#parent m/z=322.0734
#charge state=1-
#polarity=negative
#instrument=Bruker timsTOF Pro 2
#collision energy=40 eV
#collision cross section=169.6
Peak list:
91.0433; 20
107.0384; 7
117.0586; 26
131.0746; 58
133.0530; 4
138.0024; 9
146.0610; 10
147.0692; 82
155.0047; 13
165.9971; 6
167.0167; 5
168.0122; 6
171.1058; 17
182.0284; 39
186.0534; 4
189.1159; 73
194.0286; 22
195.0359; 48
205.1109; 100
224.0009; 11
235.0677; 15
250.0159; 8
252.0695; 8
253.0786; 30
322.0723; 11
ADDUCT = [M-H]-
FORMULA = C13H16F3NO3S
SMILES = c1cc(S(=O)(=O)C(F)(F)F)ccc1NC1CCC(O)CC1
NAME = 4-[(4-trifluoromethanesulfonylphenyl)amino]cyclohexan-1-ol
